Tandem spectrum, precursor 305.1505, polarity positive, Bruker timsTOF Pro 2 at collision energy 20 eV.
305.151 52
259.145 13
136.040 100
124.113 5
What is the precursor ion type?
[M+H]+
Neutral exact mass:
304.1423
Best-fit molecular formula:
C16H20N2O4
Fragment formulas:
259.145 C15H19N2O2+; 136.040 C7H6NO2+; 124.113 C8H14N+
In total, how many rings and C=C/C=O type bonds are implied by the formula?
8
Annotation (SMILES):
OC(=O)C1CC2CCCCC2N1C(=O)c1cccnc1OC
